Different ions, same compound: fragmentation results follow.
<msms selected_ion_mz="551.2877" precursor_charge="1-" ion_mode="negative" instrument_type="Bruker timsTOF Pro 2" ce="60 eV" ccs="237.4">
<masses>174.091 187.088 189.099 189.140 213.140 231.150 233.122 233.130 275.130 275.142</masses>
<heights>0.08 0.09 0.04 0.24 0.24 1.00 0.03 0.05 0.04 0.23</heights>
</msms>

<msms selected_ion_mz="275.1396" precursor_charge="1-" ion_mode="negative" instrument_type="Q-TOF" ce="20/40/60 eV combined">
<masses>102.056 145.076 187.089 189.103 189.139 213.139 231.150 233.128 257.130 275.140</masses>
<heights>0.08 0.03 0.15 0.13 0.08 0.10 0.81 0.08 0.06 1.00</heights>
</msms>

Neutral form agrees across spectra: 276.1475 from 551.2877 as [2M-H]-, 276.1469 from 275.1396 as [M-H]-.
Empirical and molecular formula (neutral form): C15H20N2O3. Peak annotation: from the [M-H]- precursor, 231.150 C14H19N2O-, 213.139 C14H17N2-, 189.103 C11H13N2O-, 187.089 C11H11N2O-, 102.056 C4H8NO2-. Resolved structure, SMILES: C(C)C(C(=O)O)N1CCc2c(cccc2NC(C)=O)C1.
